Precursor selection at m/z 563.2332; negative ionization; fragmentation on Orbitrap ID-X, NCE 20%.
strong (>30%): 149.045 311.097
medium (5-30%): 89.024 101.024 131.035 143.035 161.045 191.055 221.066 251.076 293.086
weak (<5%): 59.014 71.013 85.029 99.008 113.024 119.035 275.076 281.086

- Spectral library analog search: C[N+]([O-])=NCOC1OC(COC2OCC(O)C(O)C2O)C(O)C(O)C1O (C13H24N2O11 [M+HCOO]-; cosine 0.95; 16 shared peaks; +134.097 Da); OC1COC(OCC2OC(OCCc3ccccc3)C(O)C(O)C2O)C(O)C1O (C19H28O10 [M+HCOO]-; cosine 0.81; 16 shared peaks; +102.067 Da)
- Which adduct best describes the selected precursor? [M+HCOO]-
- Candidate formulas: C25H37ClF2N2O5 (-1.8 ppm), C24H38O12 (-2.6 ppm), C23H45Cl2O6P (+3.7 ppm); 153 CHNOPSFCl formulas within 5 ppm
- Molecular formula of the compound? C24H38O12
- Which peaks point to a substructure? 113.024 = hexuronic-acid or hexose ring fragment
- Class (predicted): Terpene glycosides
- 2D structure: CC(=O)C=C=C1C(C)(C)CC(O)CC1(C)OC1OC(COC2OCC(O)(CO)C2O)C(O)C(O)C1O
